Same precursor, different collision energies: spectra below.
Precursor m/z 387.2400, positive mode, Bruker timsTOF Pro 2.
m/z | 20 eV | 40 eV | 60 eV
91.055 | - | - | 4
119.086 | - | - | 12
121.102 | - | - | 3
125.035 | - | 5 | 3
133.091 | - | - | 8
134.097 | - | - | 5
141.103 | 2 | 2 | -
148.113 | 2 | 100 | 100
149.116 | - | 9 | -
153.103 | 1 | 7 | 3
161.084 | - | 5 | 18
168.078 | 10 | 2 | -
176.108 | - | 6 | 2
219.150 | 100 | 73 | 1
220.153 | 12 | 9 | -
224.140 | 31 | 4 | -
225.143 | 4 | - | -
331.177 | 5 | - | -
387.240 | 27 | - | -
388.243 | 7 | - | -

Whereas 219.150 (C13H19N2O+) is the most intense fragment under gentle conditions, 148.113 (C10H14N+) prevails under harsh ones.
Adduct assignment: [M+H]+. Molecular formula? C21H30N4O3. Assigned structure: Cc1cc(C)c(NC(=O)CN(C)CC(=O)Nc2cc(C(C)(C)C)no2)c(C)c1.
